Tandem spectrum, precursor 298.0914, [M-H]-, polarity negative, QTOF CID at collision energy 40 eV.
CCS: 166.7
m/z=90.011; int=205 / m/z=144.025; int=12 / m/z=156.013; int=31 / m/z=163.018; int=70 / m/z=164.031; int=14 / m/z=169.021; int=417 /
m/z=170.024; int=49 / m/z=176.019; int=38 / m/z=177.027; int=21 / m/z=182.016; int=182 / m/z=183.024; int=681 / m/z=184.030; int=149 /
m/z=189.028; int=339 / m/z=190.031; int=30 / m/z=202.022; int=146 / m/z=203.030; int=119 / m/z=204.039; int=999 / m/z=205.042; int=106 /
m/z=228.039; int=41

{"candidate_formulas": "C15H11F2N5 (+1.4 ppm), C10H14FN7OS (+7.4 ppm), C14H21NO2S2 (-9.0 ppm); 36 CHNOPSFCl formulas within 10 ppm", "formula": "C15H11F2N5", "groups": "nitrile; benzene ring; pyridine; pyrazole; aryl fluoride", "smiles": "Cn1cc(CNc2c(C#N)cnc3c(F)cc(F)cc23)cn1", "name": "6,8-difluoro-4-{[(1-methyl-1H-pyrazol-4-yl)methyl]amino}quinoline-3-carbonitrile"}
